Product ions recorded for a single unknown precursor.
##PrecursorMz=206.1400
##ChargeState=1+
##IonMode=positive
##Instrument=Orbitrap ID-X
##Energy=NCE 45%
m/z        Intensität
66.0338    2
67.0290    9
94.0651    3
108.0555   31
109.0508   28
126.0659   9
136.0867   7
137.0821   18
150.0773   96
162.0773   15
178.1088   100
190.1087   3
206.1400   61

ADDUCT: [M+H]+
NEUTRAL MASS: 205.1327
NEUTRAL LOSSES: C2H4 (ethylene) to 178.1088
FORMULA: C10H15N5
NAME: trapidil
SMILES: CCN(CC)c1cc(C)nc2ncnn12
